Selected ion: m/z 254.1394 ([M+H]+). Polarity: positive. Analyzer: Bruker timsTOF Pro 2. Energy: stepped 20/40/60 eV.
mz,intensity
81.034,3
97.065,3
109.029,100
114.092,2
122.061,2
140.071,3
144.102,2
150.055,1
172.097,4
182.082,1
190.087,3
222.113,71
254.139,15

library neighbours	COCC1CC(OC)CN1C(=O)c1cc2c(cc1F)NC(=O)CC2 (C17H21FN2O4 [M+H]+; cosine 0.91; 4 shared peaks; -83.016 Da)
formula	C13H19NO4
rdbe	5
smiles	COC1CC(COC)N(C(=O)c2occc2C)C1
